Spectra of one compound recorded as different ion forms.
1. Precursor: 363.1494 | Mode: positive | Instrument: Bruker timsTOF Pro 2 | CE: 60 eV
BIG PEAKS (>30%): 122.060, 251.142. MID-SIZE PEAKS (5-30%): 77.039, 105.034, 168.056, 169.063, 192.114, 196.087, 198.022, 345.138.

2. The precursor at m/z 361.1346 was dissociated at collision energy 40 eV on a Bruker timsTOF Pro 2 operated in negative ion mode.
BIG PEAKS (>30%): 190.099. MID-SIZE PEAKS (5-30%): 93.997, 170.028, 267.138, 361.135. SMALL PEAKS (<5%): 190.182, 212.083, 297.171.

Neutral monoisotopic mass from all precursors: 362.1421 from 363.1494 as [M+H]+; 362.1419 from 361.1346 as [M-H]-.
Formula: C17H22N4O3S
Fragments: from the [M+H]+ precursor, 198.022 C8H8NO3S+; 196.087 C12H10N3+; 192.114 C10H14N3O+; 122.060 C7H8NO+; 105.034 C7H5O+
Name: N-(5-cyclohexyl-1H-pyrazol-3-yl)-3-(methylsulfamoyl)benzamide
Smiles: N(C)S(=O)(=O)c1cccc(C(=O)Nc2cc(C3CCCCC3)[nH]n2)c1
